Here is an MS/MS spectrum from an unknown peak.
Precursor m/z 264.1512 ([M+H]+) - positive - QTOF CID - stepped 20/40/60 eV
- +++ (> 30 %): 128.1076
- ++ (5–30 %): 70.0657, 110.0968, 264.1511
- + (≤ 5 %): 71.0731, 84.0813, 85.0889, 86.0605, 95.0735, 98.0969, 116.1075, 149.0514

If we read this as [M+H]+, the neutral should be 264.1512 - 1.0073 = 263.1439 Da.
Formula: C14H18FN3O, +2.0 ppm, RDBE 7 (one of 10 candidates at 10 ppm).
Top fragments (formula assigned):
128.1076 C7H14NO+, loss of C7H5FN2
110.0968 C7H12N+, loss of C7H7FN2O
84.0813 C5H10N+, loss of C9H9FN2O
70.0657 C4H8N+, loss of C10H11FN2O
Portions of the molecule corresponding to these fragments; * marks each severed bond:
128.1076 *CN1CC(C)OC(C)C1
Formula C14H18FN3O - structure CC1CN(Cc2nc3c(F)cccc3[nH]2)CC(C)O1.
